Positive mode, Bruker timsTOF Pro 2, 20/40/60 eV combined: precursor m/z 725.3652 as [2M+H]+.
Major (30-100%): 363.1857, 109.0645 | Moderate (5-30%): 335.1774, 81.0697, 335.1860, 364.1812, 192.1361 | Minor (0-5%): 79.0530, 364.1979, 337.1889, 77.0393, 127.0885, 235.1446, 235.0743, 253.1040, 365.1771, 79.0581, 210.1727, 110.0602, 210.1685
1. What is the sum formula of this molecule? C18H26N4O2S
2. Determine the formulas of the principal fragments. 109.0645 C7H9O+, 81.0697 C6H9+, 79.0530 C6H7+
3. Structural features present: amide, piperidine
4. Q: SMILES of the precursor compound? CC(C)c1nnsc1C(=O)NC1CCN(C(=O)C23CCCC2C3)CC1
